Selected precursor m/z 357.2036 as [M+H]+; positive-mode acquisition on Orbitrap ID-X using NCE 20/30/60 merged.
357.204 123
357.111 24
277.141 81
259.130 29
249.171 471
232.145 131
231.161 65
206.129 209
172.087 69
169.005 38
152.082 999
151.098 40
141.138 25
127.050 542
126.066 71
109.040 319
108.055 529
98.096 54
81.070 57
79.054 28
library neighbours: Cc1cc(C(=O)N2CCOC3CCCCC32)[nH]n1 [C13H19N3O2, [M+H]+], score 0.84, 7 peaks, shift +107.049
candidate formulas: C18H24N6O2 (+0.7 ppm), C14H29FN2O7 (+1.2 ppm), C13H25ClN10 (+3.1 ppm), C23H26F2O (+3.2 ppm), C13H24F4N6O (+4.4 ppm); 23 CHNOPSFCl formulas within 5 ppm
formula: C18H24N6O2
name: (4aR,8aR)-1,4-bis(4-methyl-1H-pyrazole-3-carbonyl)-decahydroquinoxaline
smiles: Cc1cn[nH]c1C(=O)N1CCN(C(=O)c2[nH]ncc2C)C2CCCCC21
